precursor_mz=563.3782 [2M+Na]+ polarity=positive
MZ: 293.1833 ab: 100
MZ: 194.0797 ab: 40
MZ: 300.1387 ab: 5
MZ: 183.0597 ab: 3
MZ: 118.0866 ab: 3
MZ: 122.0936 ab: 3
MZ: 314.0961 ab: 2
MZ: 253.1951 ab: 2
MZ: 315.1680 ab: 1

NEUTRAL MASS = 270.1943
FORMULA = C14H26N2O3
GROUPS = carboxylic acid, urea, pyrrolidine
SMILES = C(NC(=O)N1CCCC1(C)C)C(CC)(CC)C(=O)O
NAME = 2-{[(2,2-dimethylpyrrolidine-1-carbonyl)amino]methyl}-2-ethylbutanoic acid
INSTRUMENT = Bruker timsTOF Pro 2
COLLISION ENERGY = 40 eV
CCS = 238.9
